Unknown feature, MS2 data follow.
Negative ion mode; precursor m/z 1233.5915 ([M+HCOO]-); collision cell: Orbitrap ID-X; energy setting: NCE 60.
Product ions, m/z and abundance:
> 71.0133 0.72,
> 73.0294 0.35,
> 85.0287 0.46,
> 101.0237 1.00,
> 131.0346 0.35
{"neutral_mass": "1188.5928", "precursor_ion": "C59H93O27-", "fragments": "131.0346 C5H7O4-, 73.0294 C3H5O2-, 71.0133 C3H3O2-", "formula": "C58H92O25", "rdbe": "13", "class": "Prenol lipids", "np_class": "Terpenoids > Triterpenoids > Oleanane triterpenoids", "groups": "ester; alcohol; glycoside", "name": "ciwujianoside B", "smiles": "C=C1CCC2(C(=O)OC3OC(COC4OC(CO)C(OC5OC(C)C(O)C(O)C5O)C(O)C4O)C(O)C(O)C3O)CCC3(C)C(=CCC4C5(C)CCC(OC6OCC(O)C(O)C6OC6OC(C)C(O)C(O)C6O)C(C)(C)C5CCC43C)C2C1", "main_genus": "Eleutherococcus"}
